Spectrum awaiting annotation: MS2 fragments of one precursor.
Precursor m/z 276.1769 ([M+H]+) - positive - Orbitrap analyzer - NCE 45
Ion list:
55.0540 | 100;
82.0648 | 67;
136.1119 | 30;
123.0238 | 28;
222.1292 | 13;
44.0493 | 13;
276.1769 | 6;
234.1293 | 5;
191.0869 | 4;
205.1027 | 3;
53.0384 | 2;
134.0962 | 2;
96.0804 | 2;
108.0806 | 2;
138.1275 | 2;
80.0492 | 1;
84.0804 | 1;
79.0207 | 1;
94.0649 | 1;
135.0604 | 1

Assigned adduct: [M+H]+. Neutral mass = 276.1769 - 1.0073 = 275.1696 Da.
Candidate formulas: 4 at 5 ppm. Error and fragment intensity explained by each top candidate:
C14H23F2NO2 -0.2 ppm, 79%
C9H21N7O3 -3.5 ppm, 79%
C17H22FNO +3.9 ppm, 100%
C17H25NS -4.2 ppm, 80%
Flag: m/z 123.0238 has no C17H25NS-derived formula; C17H22FNO gives C7H4FO+.
With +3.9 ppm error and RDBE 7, C17H22FNO fits the fragments better than the alternatives.
Fragment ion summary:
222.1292 C13H17FNO+, loss of C4H6
136.1119 C9H14N+, loss of C8H9FO
123.0238 C7H4FO+, loss of C10H19N
82.0648 C5H8N+, loss of C12H15FO
55.0540 C4H7+, loss of C13H16FNO
Putative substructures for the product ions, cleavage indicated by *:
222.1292 *N1CCC(CC(=O)c2ccc(F)cc2)CC1
136.1119 *C1CCN(CC2CC2)CC1
123.0238 *C(=O)c1ccc(F)cc1
55.0540 *CC1CC1
The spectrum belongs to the C17H22FNO compound O=C(CC1CCN(CC2CC2)CC1)c1ccc(F)cc1.
